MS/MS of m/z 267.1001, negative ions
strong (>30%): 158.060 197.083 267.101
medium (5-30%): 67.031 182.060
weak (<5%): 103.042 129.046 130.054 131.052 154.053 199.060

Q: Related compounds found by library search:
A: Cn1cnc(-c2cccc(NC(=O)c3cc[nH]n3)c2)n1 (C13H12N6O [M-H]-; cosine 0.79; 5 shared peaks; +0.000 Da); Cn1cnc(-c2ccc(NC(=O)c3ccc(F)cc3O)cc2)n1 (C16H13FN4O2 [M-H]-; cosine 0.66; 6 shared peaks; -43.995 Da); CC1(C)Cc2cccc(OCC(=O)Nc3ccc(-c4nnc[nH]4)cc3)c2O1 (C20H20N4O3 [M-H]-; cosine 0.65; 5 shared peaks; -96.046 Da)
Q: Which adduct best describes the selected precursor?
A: [M-H]-
Q: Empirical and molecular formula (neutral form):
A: C13H12N6O
Q: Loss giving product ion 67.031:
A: C10H8N4O
Q: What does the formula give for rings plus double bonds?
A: 11
Q: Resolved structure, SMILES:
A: Cn1cnc(-c2ccc(NC(=O)c3cc[nH]n3)cc2)n1
Q: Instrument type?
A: Bruker timsTOF Pro 2
Q: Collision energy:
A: stepped 20/40/60 eV
Q: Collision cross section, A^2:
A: 168.3
